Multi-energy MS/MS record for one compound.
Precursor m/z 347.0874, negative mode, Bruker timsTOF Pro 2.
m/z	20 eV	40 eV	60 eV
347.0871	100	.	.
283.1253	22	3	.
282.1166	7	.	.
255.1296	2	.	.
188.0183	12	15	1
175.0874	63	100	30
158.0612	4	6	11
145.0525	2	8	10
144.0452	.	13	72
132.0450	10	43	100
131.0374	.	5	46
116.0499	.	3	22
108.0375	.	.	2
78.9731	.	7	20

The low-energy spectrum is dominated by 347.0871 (C17H16FN2O3S-), the high-energy spectrum by 132.0450 (C8H6NO-).
PRECURSOR_TYPE: [M-H]-. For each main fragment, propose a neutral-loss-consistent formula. 188.0183 C7H7FNO2S-, 175.0874 C10H11N2O-, 158.0612 C10H8NO-, 144.0452 C9H6NO-, 132.0450 C8H6NO-, 131.0374 C8H5NO-, 116.0499 C8H6N-, 78.9731 HNO2S-. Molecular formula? C17H17FN2O3S. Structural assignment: O=C1Cc2ccccc2N1CCNS(=O)(=O)Cc1cccc(F)c1.
